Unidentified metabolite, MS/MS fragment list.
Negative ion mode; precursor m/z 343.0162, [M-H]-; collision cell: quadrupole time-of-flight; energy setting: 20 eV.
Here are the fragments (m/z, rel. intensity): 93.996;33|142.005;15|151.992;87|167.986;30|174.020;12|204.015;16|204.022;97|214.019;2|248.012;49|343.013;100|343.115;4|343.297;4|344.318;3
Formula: C13H13ClN2O5S
Smiles: c1(S(=O)(=O)NC)cc(C(=O)Nc2ccc(Cl)cc2O)c(C)o1
Name: N-(4-chloro-2-hydroxyphenyl)-2-methyl-5-(methylsulfamoyl)furan-3-carboxamide
